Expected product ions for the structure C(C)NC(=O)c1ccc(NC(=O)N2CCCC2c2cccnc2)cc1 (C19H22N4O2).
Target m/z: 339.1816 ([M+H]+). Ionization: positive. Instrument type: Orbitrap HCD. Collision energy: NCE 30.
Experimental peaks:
| m/z | RA (%) |
| :--- | :--- |
| 294.124 | 99 |
| 191.081 | 7 |
| 175.087 | 18 |
| 149.107 | 3 |
| 146.023 | 100 |
| 132.081 | 8 |
| 121.028 | 3 |
